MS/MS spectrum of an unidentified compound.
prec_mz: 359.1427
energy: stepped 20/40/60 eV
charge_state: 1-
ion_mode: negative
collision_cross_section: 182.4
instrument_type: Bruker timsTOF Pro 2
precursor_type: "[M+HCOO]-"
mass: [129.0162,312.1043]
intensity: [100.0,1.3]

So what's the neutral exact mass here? 314.1442. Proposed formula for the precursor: C16H21F2N2O5-. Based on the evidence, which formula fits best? C15H20F2N2O3. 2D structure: CC(C)(O)C1CN(C(=O)NCCOc2ccc(F)cc2F)C1.
